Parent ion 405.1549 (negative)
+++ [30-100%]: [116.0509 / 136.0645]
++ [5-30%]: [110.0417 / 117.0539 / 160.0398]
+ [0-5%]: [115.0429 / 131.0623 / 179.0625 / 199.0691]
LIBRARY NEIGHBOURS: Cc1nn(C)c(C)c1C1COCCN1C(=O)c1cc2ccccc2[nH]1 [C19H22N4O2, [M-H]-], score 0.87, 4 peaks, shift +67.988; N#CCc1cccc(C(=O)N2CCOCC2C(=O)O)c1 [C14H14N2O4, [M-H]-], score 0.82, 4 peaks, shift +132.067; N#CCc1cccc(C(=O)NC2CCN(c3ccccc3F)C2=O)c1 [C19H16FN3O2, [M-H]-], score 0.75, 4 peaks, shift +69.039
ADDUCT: [M-H]-
FORMULA: C20H21F3N4O2
PRECURSOR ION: C20H20F3N4O2-
FRAGMENTS: 136.0645 C7H8N2O-; 116.0509 C8H6N-
NAME: 7-{3-[3,5-dimethyl-1-(2,2,2-trifluoroethyl)-1H-pyrazol-4-yl]morpholine-4-carbonyl}-1H-indole
SMILES: Cc1nn(CC(F)(F)F)c(C)c1C1COCCN1C(=O)c1cccc2cc[nH]c12
INSTRUMENT: Bruker timsTOF Pro 2
COLLISION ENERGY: 60 eV
CCS: 189.3
